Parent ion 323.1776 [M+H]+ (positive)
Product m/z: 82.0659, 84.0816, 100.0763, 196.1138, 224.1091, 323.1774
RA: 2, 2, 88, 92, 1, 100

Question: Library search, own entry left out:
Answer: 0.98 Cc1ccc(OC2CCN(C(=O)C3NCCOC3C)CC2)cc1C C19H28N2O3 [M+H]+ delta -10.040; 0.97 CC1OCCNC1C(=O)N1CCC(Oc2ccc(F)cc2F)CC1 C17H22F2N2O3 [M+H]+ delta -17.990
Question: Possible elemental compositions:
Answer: C17H23FN2O3 (+3.3 ppm), C17H26N2O2S (-3.6 ppm), C12H23F5N2O2 (+7.3 ppm), C12H21F3N6O (-8.0 ppm); 30 CHNOPSFCl formulas within 10 ppm
Question: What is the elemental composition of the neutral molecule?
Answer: C17H23FN2O3
Question: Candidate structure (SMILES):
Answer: N1CCOC(C)C1C(=O)N1CCC(Oc2ccc(F)cc2)CC1
Question: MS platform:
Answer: Bruker timsTOF Pro 2
Question: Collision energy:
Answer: 20 eV
Question: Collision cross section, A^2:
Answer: 173.3
